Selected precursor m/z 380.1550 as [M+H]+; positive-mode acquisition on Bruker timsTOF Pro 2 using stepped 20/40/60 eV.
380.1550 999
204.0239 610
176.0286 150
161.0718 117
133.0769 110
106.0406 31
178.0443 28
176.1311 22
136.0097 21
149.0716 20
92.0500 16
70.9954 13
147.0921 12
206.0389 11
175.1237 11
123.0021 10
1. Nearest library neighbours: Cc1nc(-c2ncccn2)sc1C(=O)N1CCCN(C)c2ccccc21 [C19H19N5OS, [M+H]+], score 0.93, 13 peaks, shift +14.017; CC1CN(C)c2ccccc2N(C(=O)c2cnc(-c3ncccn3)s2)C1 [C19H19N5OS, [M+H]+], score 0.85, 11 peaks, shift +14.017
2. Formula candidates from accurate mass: C20H21N5OS (+2.7 ppm), C16H26FNO6S (+3.3 ppm), C13H26N5O4PS (+9.0 ppm); 94 CHNOPSFCl formulas within 10 ppm
3. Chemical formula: C20H21N5OS
4. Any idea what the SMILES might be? Cc1nc(-c2ncccn2)sc1C(=O)N1CC(C)CN(C)c2ccccc21
